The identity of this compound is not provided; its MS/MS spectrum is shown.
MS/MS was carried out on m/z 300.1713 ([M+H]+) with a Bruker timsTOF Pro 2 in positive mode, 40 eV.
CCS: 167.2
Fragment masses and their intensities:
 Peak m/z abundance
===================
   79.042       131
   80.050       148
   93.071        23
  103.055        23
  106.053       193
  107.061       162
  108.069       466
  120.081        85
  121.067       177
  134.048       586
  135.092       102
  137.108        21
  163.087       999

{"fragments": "163.087 C9H11N2O+; 134.048 C7H6N2O+; 108.069 C6H8N2+", "formula": "C17H21N3O2", "rdbe": "9", "smiles": "n1ccc(C(CC)NC(=O)NCCc2ccc(O)cc2)cc1"}
